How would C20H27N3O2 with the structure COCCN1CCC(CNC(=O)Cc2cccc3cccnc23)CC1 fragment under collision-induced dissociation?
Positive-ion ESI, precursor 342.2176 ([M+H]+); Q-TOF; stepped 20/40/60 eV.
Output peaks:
peak_list = [(115.055, 35), (141.058, 37), (142.066, 999), (156.139, 68), (170.061, 620), (342.218, 508)]
